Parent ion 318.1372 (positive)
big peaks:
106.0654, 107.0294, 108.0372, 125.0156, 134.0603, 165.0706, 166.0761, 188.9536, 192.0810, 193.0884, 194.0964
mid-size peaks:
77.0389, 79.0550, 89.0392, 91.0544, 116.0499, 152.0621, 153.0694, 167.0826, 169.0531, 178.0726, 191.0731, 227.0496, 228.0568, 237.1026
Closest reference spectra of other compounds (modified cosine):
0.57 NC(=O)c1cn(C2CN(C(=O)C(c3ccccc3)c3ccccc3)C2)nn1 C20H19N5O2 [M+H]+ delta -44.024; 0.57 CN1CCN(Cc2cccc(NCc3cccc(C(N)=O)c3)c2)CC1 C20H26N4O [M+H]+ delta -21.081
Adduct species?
[M+H]+
Proposed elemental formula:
C17H20ClN3O
Substructure-indicative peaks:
125.0156 = chlorobenzyl; 91.0544 = benzyl/tropylium
Predicted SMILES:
CN(C)Cc1cc(NCc2cccc(C(N)=O)c2)ccc1Cl
Proper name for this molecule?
3-[({4-chloro-3-[(dimethylamino)methyl]phenyl}amino)methyl]benzamide
Instrument:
Bruker timsTOF Pro 2
CE:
60 eV
CCS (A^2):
168.1
